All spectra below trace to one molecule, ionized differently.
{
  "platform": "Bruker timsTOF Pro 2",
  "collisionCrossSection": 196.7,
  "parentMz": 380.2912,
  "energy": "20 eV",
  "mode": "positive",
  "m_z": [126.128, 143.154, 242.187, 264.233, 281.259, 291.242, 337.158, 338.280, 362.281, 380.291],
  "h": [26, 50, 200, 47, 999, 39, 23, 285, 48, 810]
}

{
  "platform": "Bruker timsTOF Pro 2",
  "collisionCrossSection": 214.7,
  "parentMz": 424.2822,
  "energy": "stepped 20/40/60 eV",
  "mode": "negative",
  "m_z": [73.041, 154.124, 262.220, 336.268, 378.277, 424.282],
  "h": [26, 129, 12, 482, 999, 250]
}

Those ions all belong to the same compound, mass 379.2839 from 380.2912 as [M+H]+; 379.2840 from 424.2822 as [M+HCOO]-.
Molecular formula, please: C21H37N3O3
Label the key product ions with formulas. from the [M+H]+ precursor, 362.281 C21H36N3O2+, 338.280 C19H36N3O2+, 281.259 C17H33N2O+, 242.187 C12H24N3O2+, 143.154 C8H19N2+
Best-matching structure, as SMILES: CC(=O)NCC(=O)NCC1CCC(CNC(=O)C2CC(C(C)(C)C)C2)CC1
What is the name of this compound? 3-tert-butyl-N-{[(1r,4r)-4-[(2-acetamidoacetamido)methyl]cyclohexyl]methyl}cyclobutane-1-carboxamide
